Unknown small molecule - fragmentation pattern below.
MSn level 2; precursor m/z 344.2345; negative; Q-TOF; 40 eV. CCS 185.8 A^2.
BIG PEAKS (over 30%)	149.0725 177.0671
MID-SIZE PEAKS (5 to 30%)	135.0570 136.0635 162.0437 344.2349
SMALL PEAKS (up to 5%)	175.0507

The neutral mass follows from [M-H]- as 344.2345 + 1.0073 = 345.2418 Da.
Considering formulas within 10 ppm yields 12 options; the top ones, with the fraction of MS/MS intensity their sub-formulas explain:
C20H31N3O2 +0.4 ppm, 94%
C13H31N9S -1.6 ppm, 72%
C15H32ClN7 +2.9 ppm, 94%
C15H31F4N3O +4.2 ppm, 54%
C13H28FN9O +4.9 ppm, 34%
C20H31N3O2 or C15H32ClN7? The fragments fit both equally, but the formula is C20H31N3O2 (+0.4 ppm, RDBE 7).
So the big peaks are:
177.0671 C9H9N2O2-, loss of C11H21N
162.0437 C8H6N2O2-, loss of C12H24N
149.0725 C8H9N2O-, loss of C12H21NO
136.0635 C7H8N2O-, loss of C13H22NO
135.0570 C7H7N2O-, loss of C13H23NO
Assigned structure Cc1nc(C)c(CCC(=O)N2CCCC2CC2CCCCC2)c(=O)[nH]1; molecular formula C20H31N3O2.
